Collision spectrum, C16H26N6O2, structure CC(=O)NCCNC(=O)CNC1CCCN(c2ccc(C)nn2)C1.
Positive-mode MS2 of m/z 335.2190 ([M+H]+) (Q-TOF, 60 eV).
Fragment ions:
148.087 / 100 C8H10N3+
176.119 / 89 C10H14N3+
122.072 / 70 C6H8N3+
134.072 / 49 C7H8N3+
107.061 / 15 C6H7N2+
93.046 / 14 C5H5N2+
95.061 / 14 C5H7N2+
121.076 / 11 C7H9N2+
CCS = 180.7
